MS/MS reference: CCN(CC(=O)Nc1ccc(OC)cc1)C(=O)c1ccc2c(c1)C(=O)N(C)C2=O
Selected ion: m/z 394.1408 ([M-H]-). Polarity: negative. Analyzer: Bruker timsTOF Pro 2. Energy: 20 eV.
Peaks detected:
122.062 = 0.02
160.039 = 0.17
204.054 = 0.11
216.054 = 0.14
217.099 = 0.02
233.092 = 0.25
243.078 = 0.02
245.093 = 0.65
271.073 = 0.08
309.090 = 0.04
379.114 = 0.05
394.140 = 1.00
